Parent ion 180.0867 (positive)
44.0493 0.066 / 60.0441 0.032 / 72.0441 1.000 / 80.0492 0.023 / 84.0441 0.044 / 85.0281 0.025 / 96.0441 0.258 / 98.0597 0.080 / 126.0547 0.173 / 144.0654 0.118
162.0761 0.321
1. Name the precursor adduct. [M+H]+
2. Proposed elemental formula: C6H13NO5
3. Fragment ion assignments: 162.0761 C6H12NO4+; 96.0441 C5H6NO+; 72.0441 C3H6NO+
4. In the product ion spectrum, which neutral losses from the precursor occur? H2O (water) to 162.0761
5. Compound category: Carbohydrates and carbohydrate conjugates
6. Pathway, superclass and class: Carbohydrates; Aminosugars and aminoglycosides; Aminosugars
7. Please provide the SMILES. OC1OC(CO)C(O)C(O)C1N
8. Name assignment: D-Galactosamine
9. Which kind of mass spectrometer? Orbitrap ID-X
10. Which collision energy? NCE 20
